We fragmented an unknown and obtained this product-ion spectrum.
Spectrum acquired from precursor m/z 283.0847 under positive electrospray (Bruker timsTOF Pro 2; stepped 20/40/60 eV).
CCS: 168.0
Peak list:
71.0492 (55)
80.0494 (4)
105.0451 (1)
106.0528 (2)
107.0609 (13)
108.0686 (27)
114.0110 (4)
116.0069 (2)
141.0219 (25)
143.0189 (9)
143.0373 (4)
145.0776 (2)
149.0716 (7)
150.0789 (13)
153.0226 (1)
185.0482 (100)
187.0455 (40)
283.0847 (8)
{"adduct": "[M+H]+", "neutral_mass": "282.0771", "precursor_ion": "C13H16ClN2O3+", "fragments": "185.0482 C8H10ClN2O+, 150.0789 C8H10N2O+, 141.0219 C6H6ClN2+, 107.0609 C6H7N2+, 71.0492 C4H7O+", "formula": "C13H15ClN2O3", "rdbe": "7", "groups": "amide, benzene ring, aryl chloride", "name": "N-(3-chloro-4-acetamidophenyl)oxolane-2-carboxamide", "smiles": "c1cc(NC(C)=O)c(Cl)cc1NC(=O)C1CCCO1"}
